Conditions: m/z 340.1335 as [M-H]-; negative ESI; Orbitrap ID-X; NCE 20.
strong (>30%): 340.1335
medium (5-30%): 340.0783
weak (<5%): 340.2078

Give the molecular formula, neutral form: C15H23N3O4S
